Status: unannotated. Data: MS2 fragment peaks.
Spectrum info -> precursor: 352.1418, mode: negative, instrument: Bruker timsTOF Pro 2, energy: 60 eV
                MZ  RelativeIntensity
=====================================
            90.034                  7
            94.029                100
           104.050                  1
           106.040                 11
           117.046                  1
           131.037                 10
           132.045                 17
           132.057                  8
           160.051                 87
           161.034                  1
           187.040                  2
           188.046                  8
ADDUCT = [M-H]-
PRECURSOR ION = C18H18N5O3-
FORMULA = C18H19N5O3
GROUPS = amide; pyridine; pyrrolidine; pyrazole; pyrimidine
SMILES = Cc1[nH]c2ccnn2c(=O)c1CC(=O)N1CCC(Oc2ccncc2)C1
